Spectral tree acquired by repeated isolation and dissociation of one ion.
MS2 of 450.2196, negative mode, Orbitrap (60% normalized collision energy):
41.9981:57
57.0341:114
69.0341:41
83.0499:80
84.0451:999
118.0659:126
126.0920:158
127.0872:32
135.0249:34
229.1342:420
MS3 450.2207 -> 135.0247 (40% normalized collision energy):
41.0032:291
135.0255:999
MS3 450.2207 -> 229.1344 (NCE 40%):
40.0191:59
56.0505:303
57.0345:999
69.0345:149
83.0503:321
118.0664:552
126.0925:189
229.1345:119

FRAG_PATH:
C26H29FN3O3- -(C18H25N3O2)-> C8H4FO-
C26H29FN3O3- -(C12H12FNO2)-> C14H17N2O-
1. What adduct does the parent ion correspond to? [M-H]-
2. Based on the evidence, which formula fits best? C26H30FN3O3
3. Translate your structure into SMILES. O=C(NC(CN1CCCC1=O)c1ccccc1)C1CCCN(C(=O)Cc2ccc(F)cc2)C1
